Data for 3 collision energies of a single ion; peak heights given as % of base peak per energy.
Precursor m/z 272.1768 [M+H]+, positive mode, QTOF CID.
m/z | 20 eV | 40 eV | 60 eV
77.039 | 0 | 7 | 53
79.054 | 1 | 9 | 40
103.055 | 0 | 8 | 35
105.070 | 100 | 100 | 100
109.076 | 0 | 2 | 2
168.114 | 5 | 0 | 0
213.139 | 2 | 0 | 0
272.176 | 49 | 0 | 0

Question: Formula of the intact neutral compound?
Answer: C16H21N3O
Question: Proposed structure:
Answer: Cc1ccc(Cn2nc(C)c(CCC(N)=O)c2C)cc1
